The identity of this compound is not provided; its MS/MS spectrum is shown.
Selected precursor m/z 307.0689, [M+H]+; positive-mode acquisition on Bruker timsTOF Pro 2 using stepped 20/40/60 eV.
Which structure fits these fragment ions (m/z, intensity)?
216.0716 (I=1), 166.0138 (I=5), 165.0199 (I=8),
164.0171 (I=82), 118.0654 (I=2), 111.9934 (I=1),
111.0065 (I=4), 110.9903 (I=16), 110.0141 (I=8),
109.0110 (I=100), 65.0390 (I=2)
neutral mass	306.0609
precursor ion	C13H15N4OS2+
fragments	164.0171 C8H6NOS+
formula	C13H14N4OS2
rdbe	9
groups	thioether, thiophene
smiles	CCc1nnc(SCc2ncc(-c3cccs3)o2)n1C
name	3-ethyl-4-methyl-5-({[5-(thiophen-2-yl)-1,3-oxazol-2-yl]methyl}sulfanyl)-4H-1,2,4-triazole
